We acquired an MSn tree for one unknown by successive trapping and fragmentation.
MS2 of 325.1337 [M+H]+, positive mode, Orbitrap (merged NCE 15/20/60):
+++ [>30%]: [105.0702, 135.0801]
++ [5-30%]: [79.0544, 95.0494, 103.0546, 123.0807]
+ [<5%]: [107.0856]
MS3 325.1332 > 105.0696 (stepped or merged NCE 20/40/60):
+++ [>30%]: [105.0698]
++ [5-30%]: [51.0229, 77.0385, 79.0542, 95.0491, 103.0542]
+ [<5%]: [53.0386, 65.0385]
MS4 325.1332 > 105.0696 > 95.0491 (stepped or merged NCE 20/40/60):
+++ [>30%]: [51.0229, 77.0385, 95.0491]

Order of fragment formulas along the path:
C14H21N4O3S+ -(C6H12N4O3S)-> C8H9+
1. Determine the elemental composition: C14H20N4O3S
2. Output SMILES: COc1ccc(C)cc1Cn1nnc(C(C)(C)S(C)(=O)=O)n1
